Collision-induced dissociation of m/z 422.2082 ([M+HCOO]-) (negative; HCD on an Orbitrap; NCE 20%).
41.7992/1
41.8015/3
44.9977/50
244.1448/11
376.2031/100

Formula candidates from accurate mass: C15H31N5O4S (+0.9 ppm), C23H27N3O2 (-0.9 ppm), C17H33Cl2N5 (-3.5 ppm), C12H30ClF2N7O2 (-4.7 ppm); 22 CHNOPSFCl formulas within 5 ppm
What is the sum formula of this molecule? C23H27N3O2
Label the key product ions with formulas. 376.2031 C23H26N3O2-, 244.1448 C14H18N3O-
From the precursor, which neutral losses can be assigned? CH2O2 (formic acid from the adduct) to 376.2031
Propose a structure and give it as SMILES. O=C(NC1CC1c1cccnc1)C1CCN(C(=O)CCc2ccccc2)CC1
